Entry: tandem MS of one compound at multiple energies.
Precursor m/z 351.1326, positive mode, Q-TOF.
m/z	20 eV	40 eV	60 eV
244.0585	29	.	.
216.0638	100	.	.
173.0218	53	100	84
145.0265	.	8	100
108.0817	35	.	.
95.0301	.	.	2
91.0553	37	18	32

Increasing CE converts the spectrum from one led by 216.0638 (C10H9F3NO+) to one led by 145.0265 (C7H4F3+).
{"adduct": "[M+H]+", "formula": "C18H17F3N2O2", "smiles": "N(Cc1ccccc1)C(=O)C(C)NC(=O)c1ccccc1C(F)(F)F"}
